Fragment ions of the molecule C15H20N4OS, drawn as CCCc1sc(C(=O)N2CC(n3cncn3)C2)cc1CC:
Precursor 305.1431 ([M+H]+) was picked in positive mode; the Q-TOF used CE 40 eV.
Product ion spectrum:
strong (>30%): 181.069 [C10H13OS+]
medium (5-30%): 183.066 152.030 124.035 [C7H8S+]
weak (<5%): 91.055
CCS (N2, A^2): 178.5
